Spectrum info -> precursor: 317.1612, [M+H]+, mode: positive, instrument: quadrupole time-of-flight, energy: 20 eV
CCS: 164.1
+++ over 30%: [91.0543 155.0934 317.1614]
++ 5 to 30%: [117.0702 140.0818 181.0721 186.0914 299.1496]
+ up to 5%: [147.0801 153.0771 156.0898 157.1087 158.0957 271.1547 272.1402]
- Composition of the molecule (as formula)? C16H20N4O3
- Parent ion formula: C16H21N4O3+
- Fragmentation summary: 155.0934 C6H11N4O+, 140.0818 C6H10N3O+, 91.0543 C7H7+
- Unsaturation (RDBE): 9
- Identify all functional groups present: amide, alcohol, benzene ring
- Give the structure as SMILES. Cn1nc2n(c1=O)CCN(C(=O)C(O)CCc1ccccc1)C2
